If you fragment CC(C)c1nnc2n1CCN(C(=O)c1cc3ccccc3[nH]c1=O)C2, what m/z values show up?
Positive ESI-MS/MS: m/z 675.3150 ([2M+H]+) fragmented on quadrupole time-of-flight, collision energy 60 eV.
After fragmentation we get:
m/z  INTENSITY  Annotation
151.100  34  C7H11N4+
166.123  80
167.129  786  C8H15N4+
172.040  971  C10H6NO2+
320.153  276  C18H18N5O+
338.163  999  C18H20N5O2+
